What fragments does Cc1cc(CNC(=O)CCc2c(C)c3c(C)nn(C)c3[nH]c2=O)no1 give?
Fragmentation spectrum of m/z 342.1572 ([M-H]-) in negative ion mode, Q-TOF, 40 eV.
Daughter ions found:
82.030;100 (C4H4NO-)
84.046;2 (C4H6NO-)
111.057;6 (C5H7N2O-)
174.068;3 (C9H8N3O-)
176.083;4 (C9H10N3O-)
187.076;4
188.083;30 (C10H10N3O-)
200.047;7
202.099;52 (C11H12N3O-)
215.070;35
227.095;5 (C12H11N4O-)
228.077;19 (C12H10N3O2-)
229.109;3 (C12H13N4O-)
230.094;36 (C12H12N3O2-)
264.125;7
306.135;5 (C17H16N5O-)
